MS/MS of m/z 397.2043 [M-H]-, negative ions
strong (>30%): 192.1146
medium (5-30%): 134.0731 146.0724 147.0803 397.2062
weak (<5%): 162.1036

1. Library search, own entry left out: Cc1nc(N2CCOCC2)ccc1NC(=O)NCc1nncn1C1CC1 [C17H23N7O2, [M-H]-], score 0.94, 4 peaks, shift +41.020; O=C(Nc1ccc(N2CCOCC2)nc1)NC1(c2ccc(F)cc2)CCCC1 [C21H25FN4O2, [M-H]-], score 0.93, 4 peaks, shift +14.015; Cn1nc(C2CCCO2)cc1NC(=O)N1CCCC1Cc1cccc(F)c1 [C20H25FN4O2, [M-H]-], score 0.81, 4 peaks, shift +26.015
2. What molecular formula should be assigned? C22H27FN4O2
3. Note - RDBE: 11
4. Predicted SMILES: Cc1nc(N2CCOCC2)ccc1NC(=O)NC1(c2ccc(F)cc2)CCCC1
5. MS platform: Bruker timsTOF Pro 2
6. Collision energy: 20/40/60 eV combined
7. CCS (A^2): 208.1
